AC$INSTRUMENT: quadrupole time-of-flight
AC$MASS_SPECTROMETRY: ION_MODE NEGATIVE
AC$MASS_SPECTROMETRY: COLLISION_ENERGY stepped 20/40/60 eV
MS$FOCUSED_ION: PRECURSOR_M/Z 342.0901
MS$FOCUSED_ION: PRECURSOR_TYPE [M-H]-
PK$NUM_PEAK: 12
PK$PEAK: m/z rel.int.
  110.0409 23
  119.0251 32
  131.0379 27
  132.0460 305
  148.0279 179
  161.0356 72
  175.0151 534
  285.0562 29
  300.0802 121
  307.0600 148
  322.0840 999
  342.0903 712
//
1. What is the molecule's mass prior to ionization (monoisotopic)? 343.0968
2. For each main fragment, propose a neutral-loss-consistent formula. 322.0840 C17H12N3O4-; 307.0600 C16H9N3O4-; 175.0151 C8H3N2O3-; 148.0279 C7H4N2O2-; 132.0460 C8H6NO-
3. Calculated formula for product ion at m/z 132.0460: C8H6NO-
4. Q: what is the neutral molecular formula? C17H14FN3O4
5. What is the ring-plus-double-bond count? 12
6. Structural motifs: amide, benzene ring, aryl fluoride
7. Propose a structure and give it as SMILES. c1(NC(C)=O)cc(C(=O)Nc2ccc3c(c2)oc(=O)n3C)ccc1F
